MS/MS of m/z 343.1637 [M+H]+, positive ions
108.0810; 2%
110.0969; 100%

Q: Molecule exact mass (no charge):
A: 342.1555
Q: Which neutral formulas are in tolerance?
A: C14H31ClN2OS2 (-0.6 ppm), C17H21F3N2O2 (+2.7 ppm), C12H28ClN4O3P (-6.8 ppm); 57 CHNOPSFCl formulas within 10 ppm
Q: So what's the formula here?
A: C17H21F3N2O2
Q: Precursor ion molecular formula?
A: C17H22F3N2O2+
Q: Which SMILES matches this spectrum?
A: O=C(NCCOc1ccc(C(F)(F)F)cc1)C12CCCN1CCC2
Q: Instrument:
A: Bruker timsTOF Pro 2
Q: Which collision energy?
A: 40 eV
Q: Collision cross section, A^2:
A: 178.0
